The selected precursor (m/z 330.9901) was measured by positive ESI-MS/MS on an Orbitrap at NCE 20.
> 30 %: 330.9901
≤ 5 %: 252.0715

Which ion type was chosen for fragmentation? [M+H]+. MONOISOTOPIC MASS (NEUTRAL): 329.9826. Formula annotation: C15H11BrN2S. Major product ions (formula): 252.0715 C15H12N2S+. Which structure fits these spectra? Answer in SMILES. Brc1ccc(Nc2nc(-c3ccccc3)cs2)cc1.
